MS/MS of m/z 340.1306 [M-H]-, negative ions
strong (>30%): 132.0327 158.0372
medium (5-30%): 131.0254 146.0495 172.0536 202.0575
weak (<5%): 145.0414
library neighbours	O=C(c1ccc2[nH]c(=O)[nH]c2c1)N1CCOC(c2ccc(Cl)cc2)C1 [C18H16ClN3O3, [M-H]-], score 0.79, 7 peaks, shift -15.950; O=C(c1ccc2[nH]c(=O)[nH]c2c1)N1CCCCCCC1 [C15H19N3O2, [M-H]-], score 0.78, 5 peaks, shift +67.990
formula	C18H19N3O4
rdbe	11
groups	amide, benzene ring, morpholine, furan, imidazole
smiles	CCc1ccc(C2COCCN2C(=O)c2ccc3[nH]c(=O)[nH]c3c2)o1
instrument	Bruker timsTOF Pro 2
collision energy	60 eV
ccs	195.8
